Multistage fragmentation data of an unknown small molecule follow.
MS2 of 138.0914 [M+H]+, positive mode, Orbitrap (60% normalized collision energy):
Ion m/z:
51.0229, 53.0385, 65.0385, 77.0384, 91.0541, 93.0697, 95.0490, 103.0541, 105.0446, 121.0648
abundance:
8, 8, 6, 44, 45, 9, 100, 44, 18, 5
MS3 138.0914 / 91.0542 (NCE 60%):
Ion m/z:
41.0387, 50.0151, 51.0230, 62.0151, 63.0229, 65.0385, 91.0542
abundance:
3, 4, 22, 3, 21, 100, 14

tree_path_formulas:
C8H12NO+, minus CH5NO gives C7H7+
formula	C8H11NO
name	m-Tyramine
smiles	NCCc1cccc(O)c1
